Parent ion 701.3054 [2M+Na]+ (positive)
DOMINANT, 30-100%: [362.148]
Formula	C19H21N3O3
Fragments	362.148 C19H21N3NaO3+
Instrument	Bruker timsTOF Pro 2
Collision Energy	20 eV
Ccs	247.3
